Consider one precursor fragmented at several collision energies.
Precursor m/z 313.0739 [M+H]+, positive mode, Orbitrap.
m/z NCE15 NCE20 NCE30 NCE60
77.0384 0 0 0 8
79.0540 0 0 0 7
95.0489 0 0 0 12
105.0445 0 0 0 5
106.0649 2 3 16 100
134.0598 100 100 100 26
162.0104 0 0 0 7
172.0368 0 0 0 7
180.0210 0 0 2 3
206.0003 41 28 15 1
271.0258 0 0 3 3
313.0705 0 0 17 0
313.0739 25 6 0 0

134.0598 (C8H8NO+) dominates at low energy and 106.0649 (C7H8N+) at high energy.
{"fragments": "206.0003 C10H5ClNO2+; 134.0598 C8H8NO+; 106.0649 C7H8N+", "formula": "C17H13ClN2O2", "name": "5-chloro-8-quinolinyl methyl(phenyl)carbamate", "smiles": "c1ccc(N(C)C(=O)Oc2ccc(Cl)c3cccnc23)cc1"}
